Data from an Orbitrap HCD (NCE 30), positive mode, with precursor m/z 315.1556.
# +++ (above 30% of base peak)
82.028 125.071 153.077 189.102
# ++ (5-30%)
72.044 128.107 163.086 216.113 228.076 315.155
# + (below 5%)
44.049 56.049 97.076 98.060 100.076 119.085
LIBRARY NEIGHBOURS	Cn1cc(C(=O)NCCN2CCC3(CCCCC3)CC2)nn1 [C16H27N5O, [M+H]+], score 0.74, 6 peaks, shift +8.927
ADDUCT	[M+H]+
CANDIDATE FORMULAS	C20H20F2O (+0.3 ppm), C13H28FO3PS (+0.8 ppm), C12H24F2N2O3S (+2.4 ppm), C15H18N6O2 (-2.5 ppm), C8H23FN8S2 (+3.9 ppm); 21 CHNOPSFCl formulas within 5 ppm
FORMULA	C15H18N6O2
FRAGMENTS	216.113 C12H14N3O+; 189.102 C11H13N2O+; 163.086 C9H11N2O+; 153.077 C6H9N4O+; 72.044 C3H6NO+
SMILES	Cc1nn(CCNC(=O)c2cn(C)nn2)c(C)c1-c1ccco1
